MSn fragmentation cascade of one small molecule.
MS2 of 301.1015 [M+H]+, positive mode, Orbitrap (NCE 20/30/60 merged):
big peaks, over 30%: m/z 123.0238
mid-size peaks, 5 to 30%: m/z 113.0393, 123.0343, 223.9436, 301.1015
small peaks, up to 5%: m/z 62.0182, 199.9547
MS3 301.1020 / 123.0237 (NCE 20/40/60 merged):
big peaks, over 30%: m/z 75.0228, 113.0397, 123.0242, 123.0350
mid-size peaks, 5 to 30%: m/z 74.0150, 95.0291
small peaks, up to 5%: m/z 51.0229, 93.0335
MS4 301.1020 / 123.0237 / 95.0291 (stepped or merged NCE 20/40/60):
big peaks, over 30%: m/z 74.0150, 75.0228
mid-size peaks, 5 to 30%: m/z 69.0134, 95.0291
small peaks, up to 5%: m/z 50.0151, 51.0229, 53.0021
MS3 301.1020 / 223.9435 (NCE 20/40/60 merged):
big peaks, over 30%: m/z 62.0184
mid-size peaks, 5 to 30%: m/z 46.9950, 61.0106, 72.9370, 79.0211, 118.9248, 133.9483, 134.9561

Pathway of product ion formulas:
C13H18FN2O3S+, minus C6H14N2O2S gives C7H4FO+, minus CO gives C6H4F+
Formula	C13H17FN2O3S
Smiles	C(=O)(c1ccc(F)cc1)N1CCC(NS(=O)(=O)CC)C1
Name	N-[1-(4-FLUOROBENZOYL)PYRROLIDIN-3-YL]ETHANE-1-SULFONAMIDE
